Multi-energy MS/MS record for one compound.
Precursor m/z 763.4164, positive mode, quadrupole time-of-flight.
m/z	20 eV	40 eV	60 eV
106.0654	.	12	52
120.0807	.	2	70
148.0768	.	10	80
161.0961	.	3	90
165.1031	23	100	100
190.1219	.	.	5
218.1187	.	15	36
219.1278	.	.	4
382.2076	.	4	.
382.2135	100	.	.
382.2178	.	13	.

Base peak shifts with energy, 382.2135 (C22H28N3O3+) first, then 165.1031 (C9H13N2O+) at the top of the ramp.
Which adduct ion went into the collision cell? [2M+H]+. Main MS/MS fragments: 382.2135 C22H28N3O3+; 218.1187 C13H16NO2+; 165.1031 C9H13N2O+; 161.0961 C11H13O+; 148.0768 C9H10NO+; 120.0807 C8H10N+; 106.0654 C7H8N+. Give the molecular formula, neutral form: C22H27N3O3. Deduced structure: c1(C(C)(C)C)ccc(C(=O)NCC(=O)NC(C(=O)NC)c2ccccc2)cc1.
